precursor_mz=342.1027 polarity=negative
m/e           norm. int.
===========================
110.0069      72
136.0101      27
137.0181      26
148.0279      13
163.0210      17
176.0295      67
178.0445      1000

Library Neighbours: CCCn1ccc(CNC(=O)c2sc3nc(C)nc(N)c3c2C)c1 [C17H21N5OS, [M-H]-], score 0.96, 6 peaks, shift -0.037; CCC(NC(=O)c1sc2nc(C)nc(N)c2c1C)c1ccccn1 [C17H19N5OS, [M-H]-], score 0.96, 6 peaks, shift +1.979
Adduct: [M-H]-
Formula: C16H17N5O2S
Smiles: COc1ccnc(CNC(=O)c2sc3nc(C)nc(N)c3c2C)c1
Name: 4-amino-N-[(4-methoxypyridin-2-yl)methyl]-2,5-dimethylthieno[2,3-d]pyrimidine-6-carboxamide
Instrument: Bruker timsTOF Pro 2
Collision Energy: 40 eV
Ccs: 183.5
